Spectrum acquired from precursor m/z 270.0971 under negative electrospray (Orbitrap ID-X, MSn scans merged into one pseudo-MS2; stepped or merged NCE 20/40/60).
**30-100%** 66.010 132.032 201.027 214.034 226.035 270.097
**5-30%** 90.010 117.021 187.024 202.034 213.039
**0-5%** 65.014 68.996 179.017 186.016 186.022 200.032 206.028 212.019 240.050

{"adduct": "[M-H]-", "neutral_mass": "271.1045", "precursor_ion": "C11H11F3N5-", "fragments": "226.035 C8H3F3N5-; 214.034 C7H3F3N5-; 187.024 C6H2F3N4-; 132.032 C5H2N5-; 117.021 C5HN4-", "formula": "C11H12F3N5", "rdbe": "7", "groups": "piperidine; imidazole; pyrimidine; trifluoromethyl", "name": "6-(piperidin-1-yl)-2-(trifluoromethyl)-9H-purine", "smiles": "FC(F)(F)c1nc(N2CCCCC2)c2[nH]cnc2n1"}
